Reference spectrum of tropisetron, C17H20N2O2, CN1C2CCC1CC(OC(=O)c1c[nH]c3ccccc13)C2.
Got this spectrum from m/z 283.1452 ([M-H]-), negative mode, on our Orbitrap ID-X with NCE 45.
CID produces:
low abundance (below 5%):
142.0295 [C9H4NO-] 159.0322 [C9H5NO2-]
less abundant (5-30%):
283.1442 [C17H19N2O2-]
abundant (above 30% of base peak):
116.0503 [C8H6N-] 160.0399 [C9H6NO2-]
